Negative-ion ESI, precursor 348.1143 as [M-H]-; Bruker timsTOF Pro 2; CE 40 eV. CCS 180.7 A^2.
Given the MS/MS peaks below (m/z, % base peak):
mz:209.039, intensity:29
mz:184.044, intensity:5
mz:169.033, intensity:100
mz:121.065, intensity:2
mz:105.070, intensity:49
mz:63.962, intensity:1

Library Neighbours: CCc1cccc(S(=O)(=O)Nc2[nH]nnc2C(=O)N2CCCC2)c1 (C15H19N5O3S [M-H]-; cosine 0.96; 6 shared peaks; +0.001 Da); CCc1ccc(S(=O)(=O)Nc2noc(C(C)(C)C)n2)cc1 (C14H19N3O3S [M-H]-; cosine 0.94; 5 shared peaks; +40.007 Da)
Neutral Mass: 349.1209
Candidate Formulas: C8H25ClN7O2PS (-0.2 ppm), C14H27Cl2F2NS (+1.8 ppm), C15H19N5O3S (+2.1 ppm), C15H22ClF2N3S (+7.1 ppm); 79 CHNOPSFCl formulas within 10 ppm
Formula: C15H19N5O3S
Smiles: Cc1ccc(S(=O)(=O)Nc2[nH]nnc2C(=O)N2CCCC2)c(C)c1
